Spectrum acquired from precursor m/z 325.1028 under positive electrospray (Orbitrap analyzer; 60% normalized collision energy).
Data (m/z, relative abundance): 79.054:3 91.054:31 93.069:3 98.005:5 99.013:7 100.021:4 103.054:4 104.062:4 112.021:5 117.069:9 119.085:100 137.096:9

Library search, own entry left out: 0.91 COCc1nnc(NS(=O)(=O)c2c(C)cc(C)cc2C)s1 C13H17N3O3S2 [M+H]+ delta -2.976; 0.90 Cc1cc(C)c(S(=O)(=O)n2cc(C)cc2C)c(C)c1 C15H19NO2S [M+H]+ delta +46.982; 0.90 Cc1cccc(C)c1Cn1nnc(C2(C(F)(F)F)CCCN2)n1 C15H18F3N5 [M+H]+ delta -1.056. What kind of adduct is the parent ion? [M+H]+. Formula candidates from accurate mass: C14H16N2O7 (-0.7 ppm), C10H20F3O6P (+1.7 ppm), C15H20N2O2S2 (-3.4 ppm), C9H19F3N2O5S (-3.6 ppm), C7H13F5N6O3 (-4.3 ppm); 35 CHNOPSFCl formulas within 5 ppm. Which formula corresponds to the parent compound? C15H20N2O2S2. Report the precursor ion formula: C15H21N2O2S2+. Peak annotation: 119.085 C9H11+; 117.069 C9H9+; 99.013 C4H5NS+. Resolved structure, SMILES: Cc1cc(C)c(S(=O)(=O)N(C)CCc2nccs2)c(C)c1.
